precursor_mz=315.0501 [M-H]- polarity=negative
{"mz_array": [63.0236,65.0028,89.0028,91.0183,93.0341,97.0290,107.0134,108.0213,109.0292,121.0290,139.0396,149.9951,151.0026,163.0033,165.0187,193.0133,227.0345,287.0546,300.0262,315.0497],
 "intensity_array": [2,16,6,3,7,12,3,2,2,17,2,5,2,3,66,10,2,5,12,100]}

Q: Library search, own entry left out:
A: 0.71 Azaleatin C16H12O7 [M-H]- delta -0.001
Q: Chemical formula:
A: C16H12O7
Q: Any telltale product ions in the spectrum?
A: 151.0026 = flavonoid A-ring RDA ion (1,3A-)
Q: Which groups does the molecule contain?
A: phenol; methoxy; benzene ring
Q: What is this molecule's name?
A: Rhamnetin
Q: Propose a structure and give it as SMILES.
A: COc1cc(O)c2c(=O)c(O)c(-c3ccc(O)c(O)c3)oc2c1
Q: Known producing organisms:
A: Vellozia streptophylla, Chromolaena odorata, Vitis vinifera, among others
Q: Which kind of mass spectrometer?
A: Orbitrap ID-X
Q: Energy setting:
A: merged NCE 20/30/60
